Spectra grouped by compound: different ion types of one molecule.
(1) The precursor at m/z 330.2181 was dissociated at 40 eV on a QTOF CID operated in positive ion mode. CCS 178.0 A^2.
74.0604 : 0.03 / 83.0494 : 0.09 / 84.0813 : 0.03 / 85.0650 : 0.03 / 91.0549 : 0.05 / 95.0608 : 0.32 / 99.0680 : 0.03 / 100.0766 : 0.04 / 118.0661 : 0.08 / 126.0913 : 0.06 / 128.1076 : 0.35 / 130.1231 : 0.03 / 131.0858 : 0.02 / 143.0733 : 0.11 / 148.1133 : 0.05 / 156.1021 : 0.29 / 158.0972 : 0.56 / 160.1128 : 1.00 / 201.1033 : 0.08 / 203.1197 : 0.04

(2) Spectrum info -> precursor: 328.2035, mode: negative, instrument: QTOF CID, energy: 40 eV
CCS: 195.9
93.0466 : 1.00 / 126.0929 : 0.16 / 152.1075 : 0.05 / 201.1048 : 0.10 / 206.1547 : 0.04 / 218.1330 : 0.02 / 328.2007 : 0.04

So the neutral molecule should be 329.2108 from 330.2181 as [M+H]+, 329.2108 from 328.2035 as [M-H]-.
Question: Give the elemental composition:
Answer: C19H27N3O2
Question: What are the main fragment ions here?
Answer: from the [M-H]- precursor, 206.1547 C13H20NO-, 201.1048 C12H13N2O-, 152.1075 C9H14NO-, 126.0929 C7H12NO-, 93.0466 C5H5N2-
Question: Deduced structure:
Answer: O=C(CC1CCCC1)NC1CCC(C(=O)Nc2ccncc2)CC1
